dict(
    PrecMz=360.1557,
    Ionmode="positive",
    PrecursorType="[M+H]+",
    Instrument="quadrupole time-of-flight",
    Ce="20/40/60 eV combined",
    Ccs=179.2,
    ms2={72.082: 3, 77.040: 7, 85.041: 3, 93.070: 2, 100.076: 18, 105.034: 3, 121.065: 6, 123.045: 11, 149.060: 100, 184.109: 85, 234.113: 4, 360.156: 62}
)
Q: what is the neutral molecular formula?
C18H21N3O5
SMILES:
CC1CN(C(=O)Cc2ccc3c(c2)OCCO3)CC(c2nnc(C)o2)O1
